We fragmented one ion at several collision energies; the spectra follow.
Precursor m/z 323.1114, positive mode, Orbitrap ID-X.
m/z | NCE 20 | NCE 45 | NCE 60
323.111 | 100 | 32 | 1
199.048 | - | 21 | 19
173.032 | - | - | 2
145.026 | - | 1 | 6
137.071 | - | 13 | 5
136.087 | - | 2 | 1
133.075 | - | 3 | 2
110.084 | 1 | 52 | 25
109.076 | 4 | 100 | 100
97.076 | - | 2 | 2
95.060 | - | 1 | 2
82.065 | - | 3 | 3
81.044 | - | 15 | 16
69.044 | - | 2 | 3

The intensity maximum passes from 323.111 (C15H14F3N4O+) at low energy to 109.076 (C6H9N2+) at high energy.
Adduct: [M+H]+
Fragments: 199.048 C9H6F3N2+, 110.084 C6H10N2+, 109.076 C6H9N2+, 81.044 C4H5N2+
Formula: C15H13F3N4O
Smiles: CCc1nccn1Cc1nc(-c2cccc(C(F)(F)F)c2)no1
